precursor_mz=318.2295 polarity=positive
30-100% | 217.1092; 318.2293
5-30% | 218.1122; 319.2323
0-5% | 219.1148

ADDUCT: [M+H]+
FORMULA: C17H27N5O
PRECURSOR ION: C17H28N5O+
FRAGMENTS: 217.1092 C11H13N4O+
SMILES: CC(C)N(CCN(C)C(=O)c1cnc2c(c1)ncn2C)C(C)C
INSTRUMENT: Bruker timsTOF Pro 2
COLLISION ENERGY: 20 eV
CCS: 180.6
